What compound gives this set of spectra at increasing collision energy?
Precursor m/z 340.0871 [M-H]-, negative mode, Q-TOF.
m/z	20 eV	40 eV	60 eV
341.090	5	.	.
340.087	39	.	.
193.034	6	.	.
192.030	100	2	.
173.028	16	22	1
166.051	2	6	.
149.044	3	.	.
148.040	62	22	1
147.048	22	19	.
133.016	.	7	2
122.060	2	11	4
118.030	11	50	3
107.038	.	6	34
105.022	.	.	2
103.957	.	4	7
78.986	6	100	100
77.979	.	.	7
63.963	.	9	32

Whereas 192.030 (C9H6NO4-) is the most intense fragment under gentle conditions, 78.986 (CH3O2S-) prevails under harsh ones.
{"fragments": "192.030 C9H6NO4-; 173.028 C7H9O3S-; 148.040 C8H6NO2-; 147.048 C6H11O2S-; 122.060 C7H8NO-; 118.030 C7H4NO-; 107.038 C6H5NO-; 78.986 CH3O2S-", "formula": "C15H19NO6S", "smiles": "COc1cc(NC(=O)CS(=O)(=O)C2CCCC2)ccc1C(=O)O"}
